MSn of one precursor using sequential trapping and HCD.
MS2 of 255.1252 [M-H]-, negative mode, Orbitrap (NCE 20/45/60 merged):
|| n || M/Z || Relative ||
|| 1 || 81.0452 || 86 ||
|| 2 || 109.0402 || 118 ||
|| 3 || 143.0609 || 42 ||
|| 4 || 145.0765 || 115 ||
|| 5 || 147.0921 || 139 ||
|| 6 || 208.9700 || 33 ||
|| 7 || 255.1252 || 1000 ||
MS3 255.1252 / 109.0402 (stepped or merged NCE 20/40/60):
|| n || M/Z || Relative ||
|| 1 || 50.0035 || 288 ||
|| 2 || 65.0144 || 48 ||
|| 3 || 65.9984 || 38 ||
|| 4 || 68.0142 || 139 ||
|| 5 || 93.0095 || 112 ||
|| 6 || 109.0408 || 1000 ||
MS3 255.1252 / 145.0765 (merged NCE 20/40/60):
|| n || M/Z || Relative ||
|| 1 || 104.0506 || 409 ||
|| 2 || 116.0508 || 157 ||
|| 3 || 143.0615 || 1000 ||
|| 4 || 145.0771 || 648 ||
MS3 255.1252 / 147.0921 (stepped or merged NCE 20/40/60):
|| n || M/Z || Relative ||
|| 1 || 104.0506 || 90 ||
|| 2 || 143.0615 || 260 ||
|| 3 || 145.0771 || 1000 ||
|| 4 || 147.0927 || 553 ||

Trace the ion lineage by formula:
C14H15N4O-, minus C9H10N2 gives C5H5N2O-
C14H15N4O-, minus C5H6N2O gives C9H9N2-
C14H15N4O-, minus C5H4N2O gives C9H11N2-
Question: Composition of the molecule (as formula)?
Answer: C14H16N4O
Question: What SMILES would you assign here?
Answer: Cc1[nH]ncc1C(=O)N1CCCC1c1cccnc1
